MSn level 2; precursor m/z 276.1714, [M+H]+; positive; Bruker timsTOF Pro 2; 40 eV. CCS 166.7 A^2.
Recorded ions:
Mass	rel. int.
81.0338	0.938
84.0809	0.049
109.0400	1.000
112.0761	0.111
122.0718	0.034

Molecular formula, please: C15H21N3O2
Can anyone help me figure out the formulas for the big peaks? 122.0718 C6H8N3+; 112.0761 C6H10NO+; 109.0400 C5H5N2O+; 84.0809 C5H10N+; 81.0338 C5H5O+
What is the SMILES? Cc1c(C(=O)N(C)Cc2ccoc2)cnn1C(C)(C)C
Best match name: 1-tert-butyl-N-[(furan-3-yl)methyl]-N,5-dimethyl-1H-pyrazole-4-carboxamide
